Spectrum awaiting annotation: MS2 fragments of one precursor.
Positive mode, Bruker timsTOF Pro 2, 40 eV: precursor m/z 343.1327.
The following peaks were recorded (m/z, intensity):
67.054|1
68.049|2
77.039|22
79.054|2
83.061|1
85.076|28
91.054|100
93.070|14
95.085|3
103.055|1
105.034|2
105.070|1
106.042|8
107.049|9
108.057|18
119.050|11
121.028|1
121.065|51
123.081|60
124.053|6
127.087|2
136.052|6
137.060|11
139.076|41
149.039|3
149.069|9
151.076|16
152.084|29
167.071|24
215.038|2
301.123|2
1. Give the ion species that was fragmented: [M+H]+
2. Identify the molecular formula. C15H22N2O5S
3. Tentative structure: COc1cc(S(=O)(=O)N2CCN(C(C)=O)CC2)c(OC)cc1C
